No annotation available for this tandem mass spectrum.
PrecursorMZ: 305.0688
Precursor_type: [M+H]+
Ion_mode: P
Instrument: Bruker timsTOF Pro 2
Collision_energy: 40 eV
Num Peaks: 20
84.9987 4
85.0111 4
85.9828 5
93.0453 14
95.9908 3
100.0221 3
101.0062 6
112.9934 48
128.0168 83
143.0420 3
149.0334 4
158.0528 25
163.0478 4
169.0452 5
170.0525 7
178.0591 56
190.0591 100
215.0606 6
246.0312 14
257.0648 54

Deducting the [M+H]+ adduct from the precursor gives 305.0688 - 1.0073 = 304.0615 Da.
Within 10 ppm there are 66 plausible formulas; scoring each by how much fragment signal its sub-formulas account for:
C8H13ClN8OS -2.1 ppm, 100%
C11H11F3N4OS +3.1 ppm, 100%
C9H8N10OS +3.9 ppm, 100%
C9H13F4N2O3P +5.0 ppm, 99%
C9H8N10OS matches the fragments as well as C11H11F3N4OS; still, the formula is C11H11F3N4OS (+3.1 ppm, RDBE 7).
The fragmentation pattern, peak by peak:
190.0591 C7H7F3N3+, loss of C4H5NOS
178.0591 C6H7F3N3+, loss of C5H5NOS
170.0525 C7H6F2N3+, loss of C4H6FNOS
158.0528 C6H6F2N3+, loss of C5H6FNOS
149.0334 C5H4F3N2+, loss of C6H8N2OS
143.0420 C6H5F2N2+, loss of C5H7FN2OS
128.0168 C5H6NOS+, loss of C6H6F3N3
100.0221 C4H6NS+, loss of C7H6F3N3O
95.9908 C4H2NS+, loss of C7H10F3N3O
Substructures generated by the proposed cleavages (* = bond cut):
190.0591 *CN(C)c1nccc(C(F)(F)F)n1
178.0591 *N(C)c1nccc(C(F)(F)F)n1
149.0334 *c1nccc(C(F)(F)F)n1
128.0168 *Cc1cc(OC)ns1
Result: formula C11H11F3N4OS, SMILES s1nc(OC)cc1CN(C)c1nccc(C(F)(F)F)n1
